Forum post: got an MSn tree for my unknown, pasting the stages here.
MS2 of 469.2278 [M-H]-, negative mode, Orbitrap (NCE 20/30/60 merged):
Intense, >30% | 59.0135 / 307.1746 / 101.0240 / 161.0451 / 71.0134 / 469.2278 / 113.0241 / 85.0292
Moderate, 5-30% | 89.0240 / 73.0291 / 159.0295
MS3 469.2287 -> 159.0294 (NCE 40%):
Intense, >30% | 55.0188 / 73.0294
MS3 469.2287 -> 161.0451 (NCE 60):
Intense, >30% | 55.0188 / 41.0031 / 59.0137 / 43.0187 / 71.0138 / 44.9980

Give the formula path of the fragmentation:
C20H37O12- -(C14H30O7)-> C6H7O5-
C20H37O12- -(C14H28O7)-> C6H9O5-
Molecular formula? C20H38O12
Write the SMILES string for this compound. CC(C)CCC(O)CCOC1OC(CO)C(O)C(O)C1OC1OC(CO)C(O)C(O)C1O
